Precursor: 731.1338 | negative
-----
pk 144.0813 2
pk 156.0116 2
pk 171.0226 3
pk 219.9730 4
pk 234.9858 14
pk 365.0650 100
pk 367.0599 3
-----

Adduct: [2M-H]-
Formula: C16H18N2O4S2
Fragments: 219.9730 C6H6NO4S2-
Groups: sulfonamide; benzene ring
Smiles: Cc1ccc2c(c1)CCC2NS(=O)(=O)c1cccc(S(N)(=O)=O)c1
Instrument: Bruker timsTOF Pro 2
Collision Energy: stepped 20/40/60 eV
Ccs: 245.5
